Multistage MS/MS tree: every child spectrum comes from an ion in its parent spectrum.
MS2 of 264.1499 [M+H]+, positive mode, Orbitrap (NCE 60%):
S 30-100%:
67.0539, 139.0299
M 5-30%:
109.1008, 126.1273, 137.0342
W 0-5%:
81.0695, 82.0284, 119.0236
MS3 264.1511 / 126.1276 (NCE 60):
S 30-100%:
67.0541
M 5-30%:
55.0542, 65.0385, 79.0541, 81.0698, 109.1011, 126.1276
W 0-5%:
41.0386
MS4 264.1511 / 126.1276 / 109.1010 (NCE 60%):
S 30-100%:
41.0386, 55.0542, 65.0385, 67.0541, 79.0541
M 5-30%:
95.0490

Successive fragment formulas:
C14H19FN3O+, minus C6H3FN2O gives C8H16N+, minus H3N gives C8H13+
Formula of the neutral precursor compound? C14H18FN3O. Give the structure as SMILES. C1CCC2CC1CN(C(=O)Nc1ccc(F)nc1)C2. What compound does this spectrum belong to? N-(6-fluoropyridin-3-yl)-3-azabicyclo[3.3.1]nonane-3-carboxamide.
